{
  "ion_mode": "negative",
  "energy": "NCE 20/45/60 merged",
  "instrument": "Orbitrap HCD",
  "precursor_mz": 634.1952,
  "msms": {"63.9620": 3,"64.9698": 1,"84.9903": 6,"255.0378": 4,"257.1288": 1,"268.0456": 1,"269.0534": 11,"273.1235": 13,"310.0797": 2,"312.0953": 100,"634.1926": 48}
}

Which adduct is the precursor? [M-H]-. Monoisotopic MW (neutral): 635.2025. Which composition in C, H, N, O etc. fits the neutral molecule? C29H32F3N5O6S. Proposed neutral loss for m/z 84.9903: C28H31N5O5S. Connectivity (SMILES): Cc1cc(N2C(=O)NC(=O)C2(C)C)cc(C)c1CCS(=O)(=O)N1CCC2(CC1)N=C(c1ccc(OC(F)(F)F)cc1)NC2=O.
